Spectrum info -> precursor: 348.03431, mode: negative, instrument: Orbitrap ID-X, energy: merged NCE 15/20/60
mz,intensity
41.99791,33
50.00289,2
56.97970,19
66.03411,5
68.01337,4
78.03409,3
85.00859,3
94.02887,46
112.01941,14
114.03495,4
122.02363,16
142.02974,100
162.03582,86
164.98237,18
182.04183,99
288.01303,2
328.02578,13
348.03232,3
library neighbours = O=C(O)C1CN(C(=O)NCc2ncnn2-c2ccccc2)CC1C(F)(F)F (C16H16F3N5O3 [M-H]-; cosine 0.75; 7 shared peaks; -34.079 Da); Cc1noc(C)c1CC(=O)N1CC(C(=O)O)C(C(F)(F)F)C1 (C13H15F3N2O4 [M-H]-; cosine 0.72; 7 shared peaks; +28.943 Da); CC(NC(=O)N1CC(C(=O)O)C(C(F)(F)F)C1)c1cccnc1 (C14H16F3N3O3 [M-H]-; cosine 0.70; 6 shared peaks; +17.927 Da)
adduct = [M-H]-
formula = C14H14F3NO2S2
precursor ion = C14H13F3NO2S2-
fragments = 41.99791 CNO-
diagnostic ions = 41.99791 = cyanate
smiles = s1c(-c2ccsc2)ccc1C(O)CNC(=O)CCC(F)(F)F
